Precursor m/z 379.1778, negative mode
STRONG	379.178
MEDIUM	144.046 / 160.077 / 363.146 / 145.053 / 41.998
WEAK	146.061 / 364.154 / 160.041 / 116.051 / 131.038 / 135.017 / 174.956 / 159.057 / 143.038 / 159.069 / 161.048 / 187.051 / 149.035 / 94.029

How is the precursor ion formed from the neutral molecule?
[M-H]-
Which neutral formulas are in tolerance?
C21H24N4O3 (+0.6 ppm), C14H30ClN6O2P (-1.5 ppm), C11H22F2N10O3 (+1.7 ppm); 35 CHNOPSFCl formulas within 5 ppm
Best-fit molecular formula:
C21H24N4O3
Double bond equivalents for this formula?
12
Annotation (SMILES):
c1cc2c(cc1C(=O)NCc1cccc(N3CCOCC3)n1)NC(=O)C2(C)C
Instrument:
Orbitrap ID-X, MSn scans merged into one pseudo-MS2
Collision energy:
NCE 20/40/60 merged
